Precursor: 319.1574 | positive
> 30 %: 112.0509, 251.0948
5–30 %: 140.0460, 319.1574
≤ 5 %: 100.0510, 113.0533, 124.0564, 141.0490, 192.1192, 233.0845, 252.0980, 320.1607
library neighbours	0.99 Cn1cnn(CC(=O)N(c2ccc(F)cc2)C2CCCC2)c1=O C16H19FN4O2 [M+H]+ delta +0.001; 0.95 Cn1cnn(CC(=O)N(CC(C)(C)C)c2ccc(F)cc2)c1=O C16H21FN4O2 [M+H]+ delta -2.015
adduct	[M+H]+
formula	C16H19FN4O2
smiles	Cn1cnn(CC(=O)N(c2cccc(F)c2)C2CCCC2)c1=O
name	N-cyclopentyl-N-(3-fluorophenyl)-2-(4-methyl-5-oxo-4,5-dihydro-1H-1,2,4-triazol-1-yl)acetamide
instrument	Bruker timsTOF Pro 2
collision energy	20/40/60 eV combined
ccs	173.4
